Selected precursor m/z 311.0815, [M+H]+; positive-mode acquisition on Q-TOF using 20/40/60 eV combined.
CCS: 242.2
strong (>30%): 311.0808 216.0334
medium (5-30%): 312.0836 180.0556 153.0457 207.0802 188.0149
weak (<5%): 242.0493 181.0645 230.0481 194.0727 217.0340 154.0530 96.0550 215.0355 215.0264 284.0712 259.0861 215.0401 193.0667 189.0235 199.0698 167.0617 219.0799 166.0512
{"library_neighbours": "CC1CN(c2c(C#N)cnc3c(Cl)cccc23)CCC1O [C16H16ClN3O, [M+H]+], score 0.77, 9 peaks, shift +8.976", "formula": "C15H11ClN6", "precursor_ion": "C15H12ClN6+", "groups": "nitrile; benzene ring; pyridine; aryl chloride", "smiles": "N#Cc1cnc2c(Cl)cccc2c1N1CCn2ncnc2C1", "name": "8-chloro-4-{5H,6H,7H,8H-[1,2,4]triazolo[1,5-a]pyrazin-7-yl}quinoline-3-carbonitrile"}
